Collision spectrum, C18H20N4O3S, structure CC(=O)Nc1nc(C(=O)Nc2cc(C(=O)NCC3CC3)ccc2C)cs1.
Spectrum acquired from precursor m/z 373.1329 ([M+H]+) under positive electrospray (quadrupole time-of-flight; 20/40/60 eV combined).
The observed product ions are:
99.002 -- 8
126.996 -- 71
133.077 -- 3
134.060 -- 8
145.077 -- 5
169.007 -- 63
173.072 -- 8
187.026 -- 6
205.044 -- 12
215.030 -- 5
232.054 -- 7
260.050 -- 12
284.049 -- 5
302.060 -- 100
319.086 -- 3
373.134 -- 35
CCS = 198.8
